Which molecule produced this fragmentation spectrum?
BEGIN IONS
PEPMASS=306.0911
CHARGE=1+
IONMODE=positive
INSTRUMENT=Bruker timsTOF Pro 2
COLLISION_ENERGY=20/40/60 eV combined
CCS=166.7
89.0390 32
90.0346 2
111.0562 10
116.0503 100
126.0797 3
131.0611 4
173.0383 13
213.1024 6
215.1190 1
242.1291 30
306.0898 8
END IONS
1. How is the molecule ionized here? [M+H]+
2. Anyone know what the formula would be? C14H15N3O3S
3. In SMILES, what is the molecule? CC(C)c1cc(NS(=O)(=O)Cc2ccc(C#N)cc2)no1
